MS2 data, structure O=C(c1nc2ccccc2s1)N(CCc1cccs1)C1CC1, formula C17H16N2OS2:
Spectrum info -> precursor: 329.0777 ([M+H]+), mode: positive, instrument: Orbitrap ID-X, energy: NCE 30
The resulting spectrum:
111.026 [100]; 117.070 [5]; 138.037 [45]; 151.057 [46]; 164.053 [22]; 179.027 [6]; 191.064 [7]; 201.048 [4]; 203.064 [7]; 219.059 [13]
